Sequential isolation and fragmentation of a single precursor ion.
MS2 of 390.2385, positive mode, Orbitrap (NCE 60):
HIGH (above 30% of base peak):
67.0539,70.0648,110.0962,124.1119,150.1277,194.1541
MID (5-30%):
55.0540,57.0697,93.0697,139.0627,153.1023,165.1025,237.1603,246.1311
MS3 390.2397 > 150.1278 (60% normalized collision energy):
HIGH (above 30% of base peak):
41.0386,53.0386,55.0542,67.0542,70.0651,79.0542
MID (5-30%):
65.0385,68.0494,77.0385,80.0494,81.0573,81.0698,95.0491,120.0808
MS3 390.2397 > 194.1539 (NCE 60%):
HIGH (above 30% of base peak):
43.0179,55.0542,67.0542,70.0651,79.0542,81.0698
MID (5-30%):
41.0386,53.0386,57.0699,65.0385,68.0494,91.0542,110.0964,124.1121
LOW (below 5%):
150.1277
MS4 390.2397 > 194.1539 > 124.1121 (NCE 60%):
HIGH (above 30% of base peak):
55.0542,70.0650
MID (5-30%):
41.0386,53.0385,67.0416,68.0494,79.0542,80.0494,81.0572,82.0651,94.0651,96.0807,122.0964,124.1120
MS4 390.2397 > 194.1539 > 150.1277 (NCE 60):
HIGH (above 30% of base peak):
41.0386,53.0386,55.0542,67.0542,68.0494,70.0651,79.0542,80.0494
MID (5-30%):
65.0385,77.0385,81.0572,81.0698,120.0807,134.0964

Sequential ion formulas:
C21H32N3O4+ -(C11H16N2O4)-> C10H16N+
C21H32N3O4+ -(C9H12N2O3)-> C12H20NO+ -(C4H6O)-> C8H14N+
C21H32N3O4+ -(C9H12N2O3)-> C12H20NO+ -(C2H4O)-> C10H16N+
ADDUCT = [M+H]+
FORMULA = C21H31N3O4
SMILES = COc1cccc(NC(=O)NC2CC3CCC(C2)N3C2CCOCC2)c1OC
NAME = 1-(2,3-Dimethoxyphenyl)-3-[8-(oxan-4-yl)-8-azabicyclo[3.2.1]octan-3-yl]urea
